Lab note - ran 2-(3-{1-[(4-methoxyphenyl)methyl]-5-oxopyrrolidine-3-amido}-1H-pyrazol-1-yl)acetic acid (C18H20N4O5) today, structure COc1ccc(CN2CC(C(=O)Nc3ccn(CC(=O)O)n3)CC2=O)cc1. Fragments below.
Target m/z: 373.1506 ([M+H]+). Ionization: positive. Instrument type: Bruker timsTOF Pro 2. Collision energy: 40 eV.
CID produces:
mz,intensity
91.0545,2
121.0649,100
190.0616,12
208.0726,3
219.0880,2
236.0671,7
CCS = 185.8
